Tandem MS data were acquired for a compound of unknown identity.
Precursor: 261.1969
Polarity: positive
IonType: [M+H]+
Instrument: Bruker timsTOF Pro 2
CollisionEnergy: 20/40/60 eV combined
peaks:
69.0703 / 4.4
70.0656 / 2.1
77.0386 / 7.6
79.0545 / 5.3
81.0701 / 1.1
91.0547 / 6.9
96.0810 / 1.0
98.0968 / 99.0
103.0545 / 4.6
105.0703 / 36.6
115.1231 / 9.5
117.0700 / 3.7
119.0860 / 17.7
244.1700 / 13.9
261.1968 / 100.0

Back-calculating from [M+H]+, 261.1969 - 1.0073 yields a neutral mass of 260.1896 Da.
Neutral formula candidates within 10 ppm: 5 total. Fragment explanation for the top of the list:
C13H25FN2O2 -1.5 ppm, 55%
C16H24N2O +2.9 ppm, 100%
C9H21FN8 +8.8 ppm, 57%
Going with C16H24N2O here - most fragments fit it, +2.9 ppm off, RDBE 6.
Fragment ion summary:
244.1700 C16H22NO+, loss of ammonia (H3N)
119.0860 C9H11+, loss of C7H14N2O
115.1231 C6H15N2+, loss of C10H10O
105.0703 C8H9+, loss of C8H16N2O
98.0968 C6H12N+, loss of C10H13NO
Spectrum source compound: C1CC(C)C(NC(=O)CCc2ccccc2C)CN1, C16H24N2O.
